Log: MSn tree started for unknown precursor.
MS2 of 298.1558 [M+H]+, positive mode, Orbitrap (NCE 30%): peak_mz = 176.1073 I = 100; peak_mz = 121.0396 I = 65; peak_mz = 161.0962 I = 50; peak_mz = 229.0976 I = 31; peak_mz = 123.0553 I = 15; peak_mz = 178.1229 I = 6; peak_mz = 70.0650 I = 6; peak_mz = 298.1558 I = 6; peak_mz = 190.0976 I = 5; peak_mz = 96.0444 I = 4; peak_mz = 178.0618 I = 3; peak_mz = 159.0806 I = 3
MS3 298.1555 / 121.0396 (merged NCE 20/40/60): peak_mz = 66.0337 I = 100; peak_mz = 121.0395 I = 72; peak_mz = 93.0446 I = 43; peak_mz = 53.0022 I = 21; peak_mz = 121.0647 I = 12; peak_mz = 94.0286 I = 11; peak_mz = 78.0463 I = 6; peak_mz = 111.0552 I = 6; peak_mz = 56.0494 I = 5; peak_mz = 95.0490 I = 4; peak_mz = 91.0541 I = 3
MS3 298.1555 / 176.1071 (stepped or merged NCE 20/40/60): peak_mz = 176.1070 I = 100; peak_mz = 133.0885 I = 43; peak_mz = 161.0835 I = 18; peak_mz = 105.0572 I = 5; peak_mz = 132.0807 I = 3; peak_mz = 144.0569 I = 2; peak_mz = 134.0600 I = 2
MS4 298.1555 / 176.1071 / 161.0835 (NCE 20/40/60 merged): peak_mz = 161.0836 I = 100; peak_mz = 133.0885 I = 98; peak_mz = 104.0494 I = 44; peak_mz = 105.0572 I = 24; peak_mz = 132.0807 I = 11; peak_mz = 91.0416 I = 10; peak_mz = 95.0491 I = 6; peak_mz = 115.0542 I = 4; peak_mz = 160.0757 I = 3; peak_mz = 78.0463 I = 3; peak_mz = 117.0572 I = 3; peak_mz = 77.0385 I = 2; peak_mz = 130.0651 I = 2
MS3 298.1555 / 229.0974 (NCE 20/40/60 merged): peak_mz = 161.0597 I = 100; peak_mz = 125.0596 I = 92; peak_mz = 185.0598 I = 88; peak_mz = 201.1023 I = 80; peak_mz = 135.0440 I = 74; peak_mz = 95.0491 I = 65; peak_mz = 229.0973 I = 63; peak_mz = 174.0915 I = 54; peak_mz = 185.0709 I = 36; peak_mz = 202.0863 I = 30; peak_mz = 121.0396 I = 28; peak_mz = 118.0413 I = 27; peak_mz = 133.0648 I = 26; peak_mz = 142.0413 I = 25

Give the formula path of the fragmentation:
C17H20N3O2+, minus C11H15NO gives C6H5N2O+
C17H20N3O2+, minus C6H6N2O gives C11H14NO+, minus CH3 gives C10H11NO+
Formula: C17H19N3O2
Smiles: COc1ccc(C2CCCN2C(=O)c2cncnc2C)cc1
